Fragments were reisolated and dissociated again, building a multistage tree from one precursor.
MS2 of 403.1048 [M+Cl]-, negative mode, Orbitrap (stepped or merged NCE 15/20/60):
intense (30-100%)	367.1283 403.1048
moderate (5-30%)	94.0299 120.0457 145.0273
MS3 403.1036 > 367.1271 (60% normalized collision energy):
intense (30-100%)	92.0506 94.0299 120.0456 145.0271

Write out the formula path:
C18H19ClF3N2O3- -(ClH)-> C18H18F3N2O3-
FORMULA	C18H19F3N2O3
SMILES	COCCn1cc(C(=O)NC(C)c2cccc(C(F)(F)F)c2)ccc1=O
